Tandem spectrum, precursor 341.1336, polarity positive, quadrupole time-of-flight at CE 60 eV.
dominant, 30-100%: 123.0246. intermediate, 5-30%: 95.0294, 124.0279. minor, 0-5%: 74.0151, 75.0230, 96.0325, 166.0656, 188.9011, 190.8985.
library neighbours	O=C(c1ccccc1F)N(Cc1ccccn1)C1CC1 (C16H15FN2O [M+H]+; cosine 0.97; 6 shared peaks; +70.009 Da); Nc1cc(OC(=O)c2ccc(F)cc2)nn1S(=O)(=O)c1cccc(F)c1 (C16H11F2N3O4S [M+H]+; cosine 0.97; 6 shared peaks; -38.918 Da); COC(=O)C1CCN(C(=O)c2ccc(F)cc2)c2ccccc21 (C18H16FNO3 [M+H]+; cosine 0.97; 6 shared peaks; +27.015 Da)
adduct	[M+H]+
neutral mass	340.1257
formula	C16H21FN2O3S
rdbe	7
smiles	O=C(c1ccccc1F)N1CCCN(S(=O)(=O)CC2CC2)CC1
